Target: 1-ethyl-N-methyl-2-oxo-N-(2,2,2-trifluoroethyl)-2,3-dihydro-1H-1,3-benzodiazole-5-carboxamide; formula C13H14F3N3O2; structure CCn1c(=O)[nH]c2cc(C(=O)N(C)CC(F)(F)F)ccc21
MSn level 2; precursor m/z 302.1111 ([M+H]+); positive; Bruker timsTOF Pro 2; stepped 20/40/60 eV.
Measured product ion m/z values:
**abundant (30-100%)** 90.035 / 140.032 [C4H5F3NO+] / 302.111 [C13H15F3N3O2+]
**less abundant (5-30%)** 105.045 [C6H5N2+] / 133.040 / 161.035 [C8H5N2O2+] / 189.067 [C10H9N2O2+] / 219.045
